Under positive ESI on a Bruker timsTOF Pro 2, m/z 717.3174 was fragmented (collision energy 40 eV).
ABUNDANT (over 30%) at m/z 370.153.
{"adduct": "[2M+Na]+", "formula": "C21H21N3O2", "fragments": "370.153 C21H21N3NaO2+"}
